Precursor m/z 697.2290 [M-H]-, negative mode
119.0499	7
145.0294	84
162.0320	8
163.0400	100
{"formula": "C39H38O12", "fragments": "163.0400 C9H7O3-; 162.0320 C9H6O3-; 145.0294 C9H5O2-", "rdbe": "21", "class": "Lignans, neolignans and related compounds", "smiles": "COc1cc(C(O)C(COC(=O)C=Cc2ccc(O)cc2)Oc2c(OC)cc(C=CCOC(=O)C=Cc3ccc(O)cc3)cc2OC)ccc1O", "name": "Dadahol A", "reported_from": "Artocarpus lacucha, Artocarpus dadah", "instrument": "Orbitrap ID-X", "collision_energy": "NCE 20"}
